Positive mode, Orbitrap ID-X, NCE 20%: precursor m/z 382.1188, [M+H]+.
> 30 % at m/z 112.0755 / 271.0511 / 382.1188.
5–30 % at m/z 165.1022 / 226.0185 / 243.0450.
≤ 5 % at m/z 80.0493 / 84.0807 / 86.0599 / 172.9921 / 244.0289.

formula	C17H21Cl2N5O
smiles	n1nn(CCc2cc(Cl)ccc2Cl)cc1CNC(=O)C1CCNCC1
